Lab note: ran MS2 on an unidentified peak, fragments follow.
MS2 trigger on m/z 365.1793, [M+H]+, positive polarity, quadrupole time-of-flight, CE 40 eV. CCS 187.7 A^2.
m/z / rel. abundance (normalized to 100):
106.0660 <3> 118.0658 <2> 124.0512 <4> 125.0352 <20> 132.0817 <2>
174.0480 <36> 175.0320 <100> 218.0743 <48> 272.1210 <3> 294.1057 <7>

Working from [M+H]+: M = 365.1793 - 1.0073 = 364.1720 Da.
Formula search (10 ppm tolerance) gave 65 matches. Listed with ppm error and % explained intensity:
C13H20N10O3 +0.1 ppm, 100%
C15H23F3N4O3 -0.6 ppm, 100%
C19H26FN2O2P +1.2 ppm, 100%
C18H22F2N4O2 +2.6 ppm, 100%
Coverage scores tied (C18H22F2N4O2, C13H20N10O3); formula set to C18H22F2N4O2 (+2.6 ppm, RDBE 9).
Product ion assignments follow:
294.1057 C14H14F2N3O2+, loss of C4H9N
218.0743 C8H10F2N3O2+, loss of C10H13N
175.0320 C6H5F2N2O2+, loss of C12H18N2
174.0480 C6H6F2N3O+, loss of C12H17NO
125.0352 C5H5N2O2+, loss of C13H18F2N2
Result: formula C18H22F2N4O2, SMILES CCC1CN(c2ccccc2)CCN1C(=O)c1cc(OC(F)F)n(C)n1
